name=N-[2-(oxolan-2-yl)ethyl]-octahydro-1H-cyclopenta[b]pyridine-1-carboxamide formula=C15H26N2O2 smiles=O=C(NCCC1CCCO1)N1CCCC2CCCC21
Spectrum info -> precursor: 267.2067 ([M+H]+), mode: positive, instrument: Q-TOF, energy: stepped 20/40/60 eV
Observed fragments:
# LARGE (over 30%)
152.1076 [C9H14NO+] / 267.2071 [C15H27N2O2+]
# MEDIUM (5 to 30%)
67.0544 [C5H7+] / 81.0699 [C6H9+] / 96.0812 [C6H10N+] / 109.1016 [C8H13+] / 124.1125 [C8H14N+] / 126.1283 [C8H16N+]
Collision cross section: 165.6
